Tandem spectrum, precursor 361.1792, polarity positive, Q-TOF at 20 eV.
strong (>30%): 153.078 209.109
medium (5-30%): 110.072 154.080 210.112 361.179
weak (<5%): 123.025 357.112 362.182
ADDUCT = [M+H]+
CANDIDATE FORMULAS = C19H25ClN4O (+0.7 ppm), C14H30F2N2O2S2 (+0.7 ppm), C16H26ClFN4O2 (-2.5 ppm), C17H21FN6O2 (+2.6 ppm), C14H22F6N4 (-8.2 ppm); 67 CHNOPSFCl formulas within 10 ppm
FORMULA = C17H21FN6O2
PRECURSOR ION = C17H22FN6O2+
FRAGMENTS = 209.109 C11H14FN2O+; 123.025 C7H4FO+; 110.072 C5H8N3+
GROUPS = amide, urea, benzene ring, piperazine, aryl fluoride
SMILES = CC(NC(=O)N1CCN(C(=O)c2ccc(F)cc2)CC1)c1ncnn1C
NAME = 4-(4-fluorobenzoyl)-N-[1-(1-methyl-1H-1,2,4-triazol-5-yl)ethyl]piperazine-1-carboxamide
